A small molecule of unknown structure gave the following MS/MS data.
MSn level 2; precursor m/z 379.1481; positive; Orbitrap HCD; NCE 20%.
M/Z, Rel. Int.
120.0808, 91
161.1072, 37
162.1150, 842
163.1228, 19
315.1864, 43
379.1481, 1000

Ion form [M+H]+; neutral M computed as 379.1481 - 1.0073 = 378.1408.
59 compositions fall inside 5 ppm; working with C19H23FN2O3S (-1.4 ppm; RDBE 9).
Key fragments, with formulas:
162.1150 C10H14N2+, loss of C9H10FO3S
161.1072 C10H13N2+, loss of C9H11FO3S
120.0808 C8H10N+, loss of C11H14FNO3S
Record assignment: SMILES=S(=O)(=O)(CCCOc1ccc(F)cc1)N1CCN(c2ccccc2)CC1; formula=C19H23FN2O3S
